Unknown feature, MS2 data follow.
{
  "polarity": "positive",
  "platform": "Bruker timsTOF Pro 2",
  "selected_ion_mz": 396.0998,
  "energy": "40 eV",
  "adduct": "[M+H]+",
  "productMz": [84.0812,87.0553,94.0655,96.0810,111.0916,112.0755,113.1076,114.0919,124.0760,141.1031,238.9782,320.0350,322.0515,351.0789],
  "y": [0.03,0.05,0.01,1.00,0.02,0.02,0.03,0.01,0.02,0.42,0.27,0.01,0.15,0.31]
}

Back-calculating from [M+H]+, 396.0998 - 1.0073 yields a neutral mass of 395.0925 Da.
Within 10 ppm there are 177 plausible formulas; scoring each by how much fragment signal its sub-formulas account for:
C17H15F2N3O6 -0.9 ppm, 100%
C12H21N5O6S2 -2.0 ppm, 100%
C17H19Cl2N5O2 +2.4 ppm, 100%
Fragment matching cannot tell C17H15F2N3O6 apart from C17H19Cl2N5O2; the correct formula is C17H19Cl2N5O2 (+2.4 ppm, RDBE 10).
Reading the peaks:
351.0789 C16H17Cl2N4O+, loss of formamide (or NH3 + CO) (CH3NO)
322.0515 C15H14Cl2N3O+, loss of C2H6N2O
238.9782 C10H5Cl2N2O+, loss of C7H15N3O
141.1031 C7H13N2O+, loss of C10H7Cl2N3O
113.1076 C6H13N2+, loss of C11H7Cl2N3O2
96.0810 C6H10N+, loss of C11H10Cl2N4O2
87.0553 C3H7N2O+, loss of C14H13Cl2N3O
84.0812 C5H10N+, loss of C12H10Cl2N4O2; tetrahydropyridinium (piperidine type)
Suggested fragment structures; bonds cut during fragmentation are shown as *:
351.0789 *CN1CCCC(NC(=O)c2ccn(-c3ccc(Cl)cc3Cl)n2)C1
322.0515 *CCCC(C*)NC(=O)c1ccn(-c2ccc(Cl)cc2Cl)n1
238.9782 *C(=O)c1ccn(-c2ccc(Cl)cc2Cl)n1
141.1031 *C1CCCN(CC(N)=O)C1
This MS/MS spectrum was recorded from C1CCN(CC(N)=O)CC1NC(=O)c1ccn(-c2ccc(Cl)cc2Cl)n1, which has the formula C17H19Cl2N5O2.
